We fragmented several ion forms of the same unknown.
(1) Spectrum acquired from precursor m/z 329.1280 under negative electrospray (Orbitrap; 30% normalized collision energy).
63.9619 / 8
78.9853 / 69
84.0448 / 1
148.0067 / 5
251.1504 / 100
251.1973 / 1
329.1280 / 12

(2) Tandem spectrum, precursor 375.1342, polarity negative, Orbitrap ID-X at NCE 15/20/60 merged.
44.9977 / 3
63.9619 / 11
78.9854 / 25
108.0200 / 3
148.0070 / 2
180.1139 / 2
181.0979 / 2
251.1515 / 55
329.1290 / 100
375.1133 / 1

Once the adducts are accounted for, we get 330.1353 from 329.1280 as [M-H]-, 330.1360 from 375.1342 as [M+HCOO]-.
Identify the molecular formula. C13H22N4O4S. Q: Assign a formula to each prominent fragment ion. from the [M+HCOO]- precursor, 329.1290 C13H21N4O4S-, 251.1515 C12H19N4O2-, 108.0200 C4H2N3O-, 78.9854 CH3O2S-, 63.9619 O2S-. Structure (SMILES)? CN(CC(=O)Nc1cnn(CC2CCOCC2)c1)S(C)(=O)=O.
